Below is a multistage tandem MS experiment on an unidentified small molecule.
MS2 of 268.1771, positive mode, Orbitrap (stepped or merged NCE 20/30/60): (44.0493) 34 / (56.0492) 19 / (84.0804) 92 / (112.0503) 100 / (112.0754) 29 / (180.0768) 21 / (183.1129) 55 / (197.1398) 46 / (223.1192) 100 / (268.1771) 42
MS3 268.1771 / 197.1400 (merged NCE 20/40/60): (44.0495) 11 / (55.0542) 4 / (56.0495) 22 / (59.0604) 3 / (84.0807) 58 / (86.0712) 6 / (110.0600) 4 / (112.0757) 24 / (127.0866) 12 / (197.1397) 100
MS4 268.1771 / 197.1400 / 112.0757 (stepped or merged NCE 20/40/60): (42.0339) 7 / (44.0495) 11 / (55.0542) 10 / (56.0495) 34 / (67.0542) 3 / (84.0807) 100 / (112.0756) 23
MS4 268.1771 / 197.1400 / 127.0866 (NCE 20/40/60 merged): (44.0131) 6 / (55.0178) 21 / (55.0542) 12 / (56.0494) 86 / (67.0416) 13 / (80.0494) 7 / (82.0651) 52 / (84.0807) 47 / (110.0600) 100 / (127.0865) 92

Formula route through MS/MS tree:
C12H22N5O2+, minus C3H5NO gives C9H17N4O+, minus C3H7N3 gives C6H10NO+
C12H22N5O2+, minus C3H5NO gives C9H17N4O+, minus C3H6N2 gives C6H11N2O+
How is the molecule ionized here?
[M+H]+
From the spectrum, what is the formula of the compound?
C12H21N5O2
Translate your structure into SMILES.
CCNC(=O)N1CCCC(c2nc(N(C)C)no2)C1
